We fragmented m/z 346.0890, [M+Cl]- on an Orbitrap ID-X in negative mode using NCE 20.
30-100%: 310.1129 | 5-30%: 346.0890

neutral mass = 311.1191
candidate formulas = C14H19FN3O2P (-0.9 ppm), C15H19ClFN3O (-1.5 ppm), C15H21NO4S (+1.5 ppm), C12H22FNO5S (-2.2 ppm), C16H14FN5O (+4.4 ppm); 19 CHNOPSFCl formulas within 5 ppm
formula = C15H21NO4S
smiles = CCCCOc1ccc(C(=O)NC2CCS(=O)(=O)C2)cc1
